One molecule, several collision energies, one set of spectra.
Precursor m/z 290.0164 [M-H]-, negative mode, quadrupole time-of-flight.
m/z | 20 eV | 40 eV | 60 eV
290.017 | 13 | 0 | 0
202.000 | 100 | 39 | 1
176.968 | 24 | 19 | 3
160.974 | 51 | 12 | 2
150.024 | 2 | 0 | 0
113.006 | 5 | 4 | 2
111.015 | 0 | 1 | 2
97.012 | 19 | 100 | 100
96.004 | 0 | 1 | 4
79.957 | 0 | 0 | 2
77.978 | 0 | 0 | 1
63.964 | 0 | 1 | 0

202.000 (C7H8NO2S2-) dominates at low energy and 97.012 (C5H5S-) at high energy.
- Exercise: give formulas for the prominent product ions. 202.000 C7H8NO2S2-, 160.974 C5H5O2S2-, 97.012 C5H5S-
- So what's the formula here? C10H13NO5S2
- Top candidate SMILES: Cc1ccc(S(=O)(=O)N2CCOCC2C(=O)O)s1
- Assigned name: 4-[(5-methylthiophen-2-yl)sulfonyl]morpholine-3-carboxylic acid
